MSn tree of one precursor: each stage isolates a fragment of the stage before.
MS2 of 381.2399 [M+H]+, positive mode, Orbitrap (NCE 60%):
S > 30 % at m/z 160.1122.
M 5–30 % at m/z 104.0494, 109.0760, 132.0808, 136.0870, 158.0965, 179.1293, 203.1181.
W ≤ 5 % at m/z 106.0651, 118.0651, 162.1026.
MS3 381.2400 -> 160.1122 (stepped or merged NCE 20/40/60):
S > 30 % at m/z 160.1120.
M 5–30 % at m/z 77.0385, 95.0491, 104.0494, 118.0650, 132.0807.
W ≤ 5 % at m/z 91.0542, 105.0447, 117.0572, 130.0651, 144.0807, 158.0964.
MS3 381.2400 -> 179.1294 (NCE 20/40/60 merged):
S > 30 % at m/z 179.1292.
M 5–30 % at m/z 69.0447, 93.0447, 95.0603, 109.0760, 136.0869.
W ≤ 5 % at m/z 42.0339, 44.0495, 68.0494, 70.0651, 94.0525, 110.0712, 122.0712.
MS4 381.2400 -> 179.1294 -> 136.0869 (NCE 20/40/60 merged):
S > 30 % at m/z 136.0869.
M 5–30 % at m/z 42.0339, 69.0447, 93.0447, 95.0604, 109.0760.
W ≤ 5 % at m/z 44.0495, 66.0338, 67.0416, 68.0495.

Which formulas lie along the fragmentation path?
C21H29N6O+ -(C10H15N5O)-> C11H14N+
C21H29N6O+ -(C12H14N2O)-> C9H15N4+ -(C2H5N)-> C7H10N3+
Formula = C21H28N6O
Smiles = n1ccc(N2CCN(C(=O)NC3CCCN(c4ccccc4)C3)CC2)nc1C
